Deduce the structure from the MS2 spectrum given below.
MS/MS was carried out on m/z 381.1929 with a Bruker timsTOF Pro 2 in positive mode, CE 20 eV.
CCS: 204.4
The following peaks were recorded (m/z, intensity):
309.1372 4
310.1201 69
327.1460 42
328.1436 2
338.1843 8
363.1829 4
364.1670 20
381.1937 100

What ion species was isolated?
[M+H]+
Suggest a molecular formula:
C21H24N4O3
Top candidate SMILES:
NC(=O)c1ccc(N2CCCC2)c(NC(=O)c2ccnc(OC3CCC3)c2)c1
